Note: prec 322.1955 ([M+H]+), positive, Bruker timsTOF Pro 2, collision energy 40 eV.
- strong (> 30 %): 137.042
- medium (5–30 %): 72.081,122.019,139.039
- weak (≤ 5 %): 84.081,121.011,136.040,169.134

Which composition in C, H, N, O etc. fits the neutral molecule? C17H27N3OS. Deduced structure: c1(SC)ccc(CNC(=O)N2CCC(CN(C)CC)C2)cc1.
